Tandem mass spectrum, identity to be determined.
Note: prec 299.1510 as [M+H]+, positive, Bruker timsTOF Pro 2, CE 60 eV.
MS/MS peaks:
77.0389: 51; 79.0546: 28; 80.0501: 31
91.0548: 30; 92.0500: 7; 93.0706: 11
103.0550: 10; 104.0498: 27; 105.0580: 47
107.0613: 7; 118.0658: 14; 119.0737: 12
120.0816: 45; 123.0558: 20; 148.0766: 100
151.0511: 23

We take [M+H]+, so the intact neutral weighs 299.1510 - 1.0073 = 298.1437 Da.
The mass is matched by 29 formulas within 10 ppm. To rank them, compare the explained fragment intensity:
C13H19FN4O3 -1.3 ppm, 100%
C16H18N4O2 +2.5 ppm, 100%
C14H23N2O3P -3.0 ppm, 100%
C15H23ClN2O2 -3.6 ppm, 100%
C13H22N4O2S -8.8 ppm, 100%
Parsimony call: C16H18N4O2 (+2.5 ppm, RDBE 10) beats C13H19FN4O3, which covers the fragments equally but needs more heteroatom kinds.
Fragment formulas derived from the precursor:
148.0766 C9H10NO+, loss of C7H9N3O
120.0816 C8H10N+, loss of C8H9N3O2
105.0580 C7H7N+, loss of C9H12N3O2
91.0548 C7H7+, loss of C9H12N4O2
77.0389 C6H5+, loss of C10H14N4O2; phenyl
Identified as 6-[4-(dimethylamino)benzoyl]-3H,4H,5H,6H,7H,8H-pyrido[4,3-d]pyrimidin-4-one (C16H18N4O2); SMILES: c12nc[nH]c(=O)c1CN(C(=O)c1ccc(N(C)C)cc1)CC2
